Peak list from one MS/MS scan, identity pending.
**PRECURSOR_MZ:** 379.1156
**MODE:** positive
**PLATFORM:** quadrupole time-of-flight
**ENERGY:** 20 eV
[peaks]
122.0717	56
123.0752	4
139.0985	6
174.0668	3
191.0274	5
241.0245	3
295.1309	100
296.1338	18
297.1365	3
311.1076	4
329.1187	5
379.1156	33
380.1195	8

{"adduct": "[M+H]+", "formula": "C16H16F2N6OS", "smiles": "O=C(Cn1c(SC(F)F)nc2ccccc21)NCCNc1cnccn1"}
